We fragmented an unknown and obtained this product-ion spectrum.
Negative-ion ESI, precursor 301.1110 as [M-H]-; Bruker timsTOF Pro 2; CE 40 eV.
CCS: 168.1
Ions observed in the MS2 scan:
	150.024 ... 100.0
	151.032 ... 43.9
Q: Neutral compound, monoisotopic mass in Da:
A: 302.1179
Q: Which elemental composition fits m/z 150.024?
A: C7H3FN2O-
Q: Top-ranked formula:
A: C15H15FN4O2
Q: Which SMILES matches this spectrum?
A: Cn1ccnc1C1OCCC1Nc1nc2cc(F)ccc2o1
Q: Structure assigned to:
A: 5-fluoro-N-[(2S,3S)-2-(1-methyl-1H-imidazol-2-yl)oxolan-3-yl]-1,3-benzoxazol-2-amine
